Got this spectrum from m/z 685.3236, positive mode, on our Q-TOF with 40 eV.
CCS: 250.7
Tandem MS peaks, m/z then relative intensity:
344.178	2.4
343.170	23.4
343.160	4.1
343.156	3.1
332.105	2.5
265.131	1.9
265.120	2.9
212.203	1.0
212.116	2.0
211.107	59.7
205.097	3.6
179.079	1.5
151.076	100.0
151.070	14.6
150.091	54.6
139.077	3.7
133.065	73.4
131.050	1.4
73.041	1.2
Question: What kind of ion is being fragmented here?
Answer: [2M+H]+
Question: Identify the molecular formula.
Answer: C19H22N2O4
Question: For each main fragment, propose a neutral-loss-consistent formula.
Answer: 211.107 C10H15N2O3+, 205.097 C11H13N2O2+, 151.076 C9H11O2+, 150.091 C9H12NO+, 139.077 C8H11O2+, 133.065 C9H9O+
Question: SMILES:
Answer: COc1ccc(CNC(=O)NC2c3ccccc3CC2O)cc1OC
